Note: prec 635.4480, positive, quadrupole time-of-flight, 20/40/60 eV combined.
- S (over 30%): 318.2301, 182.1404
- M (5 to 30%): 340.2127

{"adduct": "[2M+H]+", "formula": "C17H27N5O", "rdbe": "7", "smiles": "Cc1nnc(N2CCN(C(=O)CC3CC4CCC3C4)CC2)n1C"}
